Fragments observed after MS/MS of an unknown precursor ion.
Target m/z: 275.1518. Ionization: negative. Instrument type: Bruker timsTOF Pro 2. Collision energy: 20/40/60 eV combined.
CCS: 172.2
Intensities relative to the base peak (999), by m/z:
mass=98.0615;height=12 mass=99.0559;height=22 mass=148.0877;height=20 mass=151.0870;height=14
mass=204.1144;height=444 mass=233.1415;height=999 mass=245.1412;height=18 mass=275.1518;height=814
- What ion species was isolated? [M-H]-
- Molecular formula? C14H20N4O2
- 2D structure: CC(=O)N1CC(C(=O)NC2CCCc3nn(C)cc32)C1
